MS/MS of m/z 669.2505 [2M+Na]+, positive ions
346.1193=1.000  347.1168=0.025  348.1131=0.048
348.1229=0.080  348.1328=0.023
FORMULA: C15H21N3O3S
PRECURSOR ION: C30H42N6NaO6S2+
FRAGMENTS: 346.1193 C15H21N3NaO3S+
INSTRUMENT: Bruker timsTOF Pro 2
COLLISION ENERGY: 60 eV
CCS: 244.3
